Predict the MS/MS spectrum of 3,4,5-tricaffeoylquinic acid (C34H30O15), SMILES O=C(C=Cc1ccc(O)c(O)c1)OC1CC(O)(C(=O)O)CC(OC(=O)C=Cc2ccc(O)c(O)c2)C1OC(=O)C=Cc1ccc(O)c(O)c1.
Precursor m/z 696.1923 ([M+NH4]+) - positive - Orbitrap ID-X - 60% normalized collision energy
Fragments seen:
- Strong [>30%]: 135.0440 [C8H7O2+], 145.0283 [C9H5O2+], 163.0390 [C9H7O3+]
- Medium [5-30%]: 89.0383 [C7H5+], 107.0489 [C7H7O+], 117.0333 [C8H5O+]
- Weak [<5%]: 79.0539
